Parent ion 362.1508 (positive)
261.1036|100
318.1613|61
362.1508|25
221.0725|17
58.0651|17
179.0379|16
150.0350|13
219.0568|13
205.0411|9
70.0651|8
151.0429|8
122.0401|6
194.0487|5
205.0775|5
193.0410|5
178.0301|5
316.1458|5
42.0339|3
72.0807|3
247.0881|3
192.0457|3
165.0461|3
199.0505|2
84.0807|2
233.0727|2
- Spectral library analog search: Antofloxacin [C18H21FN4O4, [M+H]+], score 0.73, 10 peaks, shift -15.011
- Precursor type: [M+H]+
- Monoisotopic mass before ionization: 361.1438
- Possible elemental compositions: C18H20FN3O4 (-0.7 ppm), C21H19N3O3 (+2.4 ppm), C20H24ClNO3 (-2.6 ppm), C13H29ClNO6P (+3.9 ppm); 42 CHNOPSFCl formulas within 5 ppm
- What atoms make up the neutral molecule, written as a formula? C18H20FN3O4
- Interpreted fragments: 318.1613 C17H21FN3O2+, 261.1036 C14H14FN2O2+, 221.0725 C11H10FN2O2+, 179.0379 C9H6FNO2+, 58.0651 C3H8N+
- So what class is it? Organoheterocyclic compounds > Quinolines and derivatives > Quinoline carboxylic acids
- Compound: Levofloxacin
- Compound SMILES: CC1COc2c(N3CCN(C)CC3)c(F)cc3c(=O)c(C(=O)O)cn1c23
- Anyone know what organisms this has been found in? Streptomyces hygroscopicus
- Instrument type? Orbitrap ID-X, MSn scans merged into one pseudo-MS2
- Which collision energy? merged NCE 20/30/40/60
